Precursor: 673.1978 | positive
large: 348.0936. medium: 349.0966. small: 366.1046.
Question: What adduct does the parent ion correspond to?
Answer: [2M+Na]+
Question: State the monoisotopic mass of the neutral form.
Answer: 325.1038
Question: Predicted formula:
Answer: C15H14F3N3O2
Question: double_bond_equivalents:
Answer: 9
Question: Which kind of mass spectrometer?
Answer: Bruker timsTOF Pro 2
Question: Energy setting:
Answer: 20/40/60 eV combined
Question: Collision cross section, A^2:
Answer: 292.2
